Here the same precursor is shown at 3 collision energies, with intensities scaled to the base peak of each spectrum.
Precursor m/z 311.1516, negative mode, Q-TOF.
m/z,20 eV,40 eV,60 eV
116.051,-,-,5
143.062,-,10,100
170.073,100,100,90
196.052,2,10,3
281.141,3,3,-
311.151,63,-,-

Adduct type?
[M-H]-
What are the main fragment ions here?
170.073 C10H8N3-
Determine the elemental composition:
C17H20N4O2
What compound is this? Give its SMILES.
CC1CCN(C(=O)Nc2cnc(-c3ccccc3)nc2)C1CO
